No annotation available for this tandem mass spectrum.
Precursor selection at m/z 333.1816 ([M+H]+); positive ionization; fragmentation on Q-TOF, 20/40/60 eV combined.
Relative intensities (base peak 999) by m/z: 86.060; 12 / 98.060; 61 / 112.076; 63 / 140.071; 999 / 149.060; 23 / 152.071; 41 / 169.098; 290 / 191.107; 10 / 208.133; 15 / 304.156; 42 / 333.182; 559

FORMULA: C18H24N2O4
SMILES: CC1(C)Cc2cccc(OCCNC(=O)C3CCC(=O)NC3)c2O1
